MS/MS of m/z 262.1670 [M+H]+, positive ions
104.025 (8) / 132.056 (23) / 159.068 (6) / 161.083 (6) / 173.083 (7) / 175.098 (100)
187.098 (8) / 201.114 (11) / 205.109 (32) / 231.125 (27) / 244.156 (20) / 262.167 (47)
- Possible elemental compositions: C13H19N5O (+2.9 ppm), C13H27NS2 (+4.7 ppm), C12H23NO5 (+8.0 ppm); 8 CHNOPSFCl formulas within 10 ppm
- what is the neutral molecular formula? C13H19N5O
- Label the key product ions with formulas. 244.156 C13H18N5+, 231.125 C12H15N4O+, 205.109 C10H13N4O+, 201.114 C11H13N4+, 187.098 C10H11N4+, 175.098 C9H11N4+, 132.056 C7H6N3+, 104.025 C5H2N3+
- Neutral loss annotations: H2O (water) to 244.156, CH5N (methylamine) to 231.125
- SMILES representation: CCc1nc(C#N)cc(N2CCN(C)CC2CO)n1
- Which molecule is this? 2-ethyl-6-[2-(hydroxymethyl)-4-methylpiperazin-1-yl]pyrimidine-4-carbonitrile
- MS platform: Bruker timsTOF Pro 2
- Energy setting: stepped 20/40/60 eV
- Collision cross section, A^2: 171.8
